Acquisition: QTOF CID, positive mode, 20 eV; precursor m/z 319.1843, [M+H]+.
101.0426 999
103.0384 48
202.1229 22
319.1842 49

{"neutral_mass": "318.1766", "candidate_formulas": "C18H26N2OS (+1.4 ppm), C17H31ClOS (-4.4 ppm), C10H25ClF2N6O (+7.5 ppm), C18H23FN2O2 (+8.4 ppm), C8H21F3N8O2 (+9.6 ppm); 27 CHNOPSFCl formulas within 10 ppm", "formula": "C18H26N2OS", "groups": "amide, secondary amine, thioether, benzene ring, piperidine", "smiles": "C1CSCC(NCc2ccc(C(=O)N3CCCCC3)cc2)C1"}
